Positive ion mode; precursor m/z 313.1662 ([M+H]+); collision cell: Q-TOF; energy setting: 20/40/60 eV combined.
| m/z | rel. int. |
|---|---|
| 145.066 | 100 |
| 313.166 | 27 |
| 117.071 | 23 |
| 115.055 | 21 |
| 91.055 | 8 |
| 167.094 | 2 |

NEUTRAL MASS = 312.1586
PRECURSOR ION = C17H21N4O2+
FORMULA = C17H20N4O2
RDBE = 10
SMILES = COC1CC(c2ncn[nH]2)N(C(=O)c2ccc3c(c2)CCC3)C1
NAME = 5-[(2S,4R)-1-(2,3-dihydro-1H-indene-5-carbonyl)-4-methoxypyrrolidin-2-yl]-1H-1,2,4-triazole
